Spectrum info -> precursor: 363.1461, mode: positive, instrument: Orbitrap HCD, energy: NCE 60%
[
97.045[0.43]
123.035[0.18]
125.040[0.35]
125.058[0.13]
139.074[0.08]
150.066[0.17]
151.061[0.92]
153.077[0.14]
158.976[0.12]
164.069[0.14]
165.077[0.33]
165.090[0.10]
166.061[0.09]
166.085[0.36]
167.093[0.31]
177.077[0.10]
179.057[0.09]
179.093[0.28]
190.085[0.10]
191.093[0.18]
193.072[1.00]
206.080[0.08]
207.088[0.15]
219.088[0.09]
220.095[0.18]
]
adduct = [M+H]+
neutral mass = 362.1390
formula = C17H19FN4O4
smiles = O(CC(=O)Nc1cnn(C)c(=O)c1N1CCOCC1)c1ccc(F)cc1
